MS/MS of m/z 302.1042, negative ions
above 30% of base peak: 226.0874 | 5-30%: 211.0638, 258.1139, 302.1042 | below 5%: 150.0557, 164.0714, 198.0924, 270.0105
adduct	[M-H]-
neutral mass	303.1107
formula	C16H17NO5
fragments	258.1139 C15H16NO3-, 226.0874 C14H12NO2-, 211.0638 C13H9NO2-, 198.0924 C13H12NO-, 164.0714 C9H10NO2-
neutral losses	CO2 (carbon dioxide) to 258.1139
groups	carboxylic acid, amide, methoxy, benzene ring, furan
smiles	COc1ccc(C)cc1C(=O)NCc1cc(C(=O)O)c(C)o1
instrument	Orbitrap ID-X
collision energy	NCE 20
